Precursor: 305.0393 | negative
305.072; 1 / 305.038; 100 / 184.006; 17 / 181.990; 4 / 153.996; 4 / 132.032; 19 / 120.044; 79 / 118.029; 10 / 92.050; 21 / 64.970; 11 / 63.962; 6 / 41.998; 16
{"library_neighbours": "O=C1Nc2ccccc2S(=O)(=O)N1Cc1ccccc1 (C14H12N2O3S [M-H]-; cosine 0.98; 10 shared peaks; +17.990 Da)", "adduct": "[M-H]-", "formula": "C14H11FN2O3S", "rdbe": "10", "smiles": "O=C1Nc2ccccc2S(=O)(=O)N1Cc1ccc(F)cc1", "instrument": "Orbitrap ID-X", "collision_energy": "NCE 20/45/60 merged"}
